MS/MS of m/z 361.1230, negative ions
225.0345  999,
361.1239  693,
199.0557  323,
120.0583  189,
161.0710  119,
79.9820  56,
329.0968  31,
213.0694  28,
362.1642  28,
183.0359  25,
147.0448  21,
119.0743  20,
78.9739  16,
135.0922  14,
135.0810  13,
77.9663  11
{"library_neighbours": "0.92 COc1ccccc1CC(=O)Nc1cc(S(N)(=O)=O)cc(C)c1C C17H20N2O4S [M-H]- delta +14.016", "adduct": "[M-H]-", "candidate_formulas": "C18H22N2O4S (+0.7 ppm), C16H24F2N2OS2 (+1.3 ppm), C15H20F2N2O6 (+3.7 ppm); 102 CHNOPSFCl formulas within 10 ppm", "formula": "C18H22N2O4S", "fragments": "329.0968 C17H17N2O3S-, 120.0583 C8H8O-, 79.9820 H2NO2S-", "groups": "amide; methoxy; sulfonamide; benzene ring", "smiles": "COc1ccc(C)cc1CC(=O)Nc1cc(S(N)(=O)=O)cc(C)c1C", "instrument": "Bruker timsTOF Pro 2", "collision_energy": "20/40/60 eV combined", "ccs": "190.7"}
